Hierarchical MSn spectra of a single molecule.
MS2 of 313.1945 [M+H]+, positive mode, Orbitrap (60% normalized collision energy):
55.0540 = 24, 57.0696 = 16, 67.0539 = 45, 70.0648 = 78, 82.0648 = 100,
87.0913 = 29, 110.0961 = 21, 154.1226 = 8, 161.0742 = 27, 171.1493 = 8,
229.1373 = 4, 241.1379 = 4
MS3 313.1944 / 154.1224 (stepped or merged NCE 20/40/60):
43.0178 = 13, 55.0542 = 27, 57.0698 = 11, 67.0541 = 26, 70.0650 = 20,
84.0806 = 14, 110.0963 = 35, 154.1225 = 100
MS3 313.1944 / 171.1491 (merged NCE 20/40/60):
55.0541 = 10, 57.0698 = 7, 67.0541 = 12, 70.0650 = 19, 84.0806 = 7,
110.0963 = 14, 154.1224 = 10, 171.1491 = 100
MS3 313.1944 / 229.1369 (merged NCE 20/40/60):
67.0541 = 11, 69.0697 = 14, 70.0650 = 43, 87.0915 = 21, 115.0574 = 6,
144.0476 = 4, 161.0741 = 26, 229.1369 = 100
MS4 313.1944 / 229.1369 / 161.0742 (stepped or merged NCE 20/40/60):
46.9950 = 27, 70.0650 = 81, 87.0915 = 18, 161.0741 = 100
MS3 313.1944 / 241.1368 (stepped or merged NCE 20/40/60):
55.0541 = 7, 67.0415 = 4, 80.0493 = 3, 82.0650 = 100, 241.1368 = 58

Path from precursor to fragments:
C16H29N2O2S+, minus C7H13NOS gives C9H16NO+
C16H29N2O2S+, minus C7H10OS gives C9H19N2O+
C16H29N2O2S+, minus C5H8O gives C11H21N2OS+, minus C5H8 gives C6H13N2OS+
C16H29N2O2S+, minus C4H8O gives C12H21N2OS+
- Based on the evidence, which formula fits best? C16H28N2O2S
- Structure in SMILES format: O=C(CSC1CCCC1)NC1CCN(C2CCOCC2)C1
